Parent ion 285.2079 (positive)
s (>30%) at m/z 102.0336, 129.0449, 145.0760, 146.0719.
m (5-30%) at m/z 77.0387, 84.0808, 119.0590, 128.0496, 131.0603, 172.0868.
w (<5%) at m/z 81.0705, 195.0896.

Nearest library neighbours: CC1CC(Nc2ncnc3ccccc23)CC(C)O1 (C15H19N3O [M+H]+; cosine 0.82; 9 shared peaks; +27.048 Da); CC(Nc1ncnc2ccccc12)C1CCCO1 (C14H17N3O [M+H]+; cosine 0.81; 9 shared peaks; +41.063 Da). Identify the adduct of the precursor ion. [M+H]+. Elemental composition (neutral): C17H24N4. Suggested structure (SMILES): CC1(C)CC(Nc2ncnc3ccccc23)CC(C)(C)N1. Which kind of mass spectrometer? Bruker timsTOF Pro 2. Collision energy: 60 eV. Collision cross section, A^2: 172.3.
